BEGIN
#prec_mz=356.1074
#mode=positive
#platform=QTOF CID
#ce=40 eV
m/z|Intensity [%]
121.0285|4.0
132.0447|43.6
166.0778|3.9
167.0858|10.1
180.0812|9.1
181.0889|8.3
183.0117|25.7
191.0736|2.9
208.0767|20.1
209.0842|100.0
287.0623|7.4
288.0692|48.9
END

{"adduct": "[M+H]+", "formula": "C18H17N3O3S", "groups": "amide, benzene ring, imidazole", "smiles": "CS(=O)(=O)c1ccc(C(=O)Nc2cccc(Cn3ccnc3)c2)cc1"}
